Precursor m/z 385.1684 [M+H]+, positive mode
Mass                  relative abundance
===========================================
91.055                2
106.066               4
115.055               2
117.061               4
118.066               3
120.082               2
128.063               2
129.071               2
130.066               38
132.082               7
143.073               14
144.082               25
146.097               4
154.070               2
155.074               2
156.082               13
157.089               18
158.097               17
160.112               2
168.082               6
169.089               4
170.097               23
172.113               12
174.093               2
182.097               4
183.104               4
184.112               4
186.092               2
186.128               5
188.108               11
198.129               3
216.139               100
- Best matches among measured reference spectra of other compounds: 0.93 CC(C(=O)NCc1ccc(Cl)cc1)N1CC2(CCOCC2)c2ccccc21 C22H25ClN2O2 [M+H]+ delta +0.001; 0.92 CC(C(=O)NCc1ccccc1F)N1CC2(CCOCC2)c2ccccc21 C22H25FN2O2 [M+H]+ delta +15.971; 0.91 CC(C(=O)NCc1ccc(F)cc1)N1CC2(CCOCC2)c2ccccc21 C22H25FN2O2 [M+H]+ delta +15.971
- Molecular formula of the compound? C22H25ClN2O2
- Which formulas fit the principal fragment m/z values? 216.139 C14H18NO+; 170.097 C12H12N+; 157.089 C11H11N+; 144.082 C10H10N+; 130.066 C9H8N+
- Please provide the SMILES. CC(C(=O)NCc1ccccc1Cl)N1CC2(CCOCC2)c2ccccc21
- Which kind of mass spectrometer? Bruker timsTOF Pro 2
- Which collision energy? 60 eV
- Collision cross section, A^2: 191.6
